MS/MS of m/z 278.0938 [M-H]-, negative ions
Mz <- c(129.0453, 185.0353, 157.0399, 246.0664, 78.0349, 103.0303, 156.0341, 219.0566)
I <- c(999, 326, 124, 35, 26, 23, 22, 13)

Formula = C16H13N3O2
Rdbe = 12
Smiles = COc1ccc(NC(=O)c2cccnc2)c2cccnc12
Instrument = Bruker timsTOF Pro 2
Collision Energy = 60 eV
Ccs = 166.1
